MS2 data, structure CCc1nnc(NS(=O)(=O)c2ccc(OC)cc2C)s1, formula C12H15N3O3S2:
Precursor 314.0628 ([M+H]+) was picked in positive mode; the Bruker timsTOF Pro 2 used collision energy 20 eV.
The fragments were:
x=121.0655 | h=30 | annotation=C8H9O+; x=137.0603 | h=13; x=185.0274 | h=100 | annotation=C8H9O3S+; x=191.9902 | h=4; x=314.0639 | h=50 | annotation=C12H16N3O3S2+
